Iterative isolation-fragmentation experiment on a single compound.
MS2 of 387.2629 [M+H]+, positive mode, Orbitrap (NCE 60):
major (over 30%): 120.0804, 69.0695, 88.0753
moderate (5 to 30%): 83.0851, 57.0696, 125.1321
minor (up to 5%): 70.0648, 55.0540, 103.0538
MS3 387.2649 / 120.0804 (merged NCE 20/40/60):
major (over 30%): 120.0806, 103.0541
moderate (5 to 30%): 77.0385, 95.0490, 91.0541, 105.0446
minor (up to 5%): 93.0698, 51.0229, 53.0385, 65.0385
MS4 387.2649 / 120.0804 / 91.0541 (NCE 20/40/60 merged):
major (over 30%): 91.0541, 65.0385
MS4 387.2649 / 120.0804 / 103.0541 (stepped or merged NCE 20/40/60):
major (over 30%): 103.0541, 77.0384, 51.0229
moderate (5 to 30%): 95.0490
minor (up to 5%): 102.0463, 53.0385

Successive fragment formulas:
C23H35N2O3+, minus C15H25NO3 gives C8H10N+, minus CH3N gives C7H7+
C23H35N2O3+, minus C15H25NO3 gives C8H10N+, minus H3N gives C8H7+
Formula	C23H34N2O3
Smiles	CC(C)C1CCC(C(=O)NC(Cc2ccccc2)C(=O)N2CCOCC2)CC1
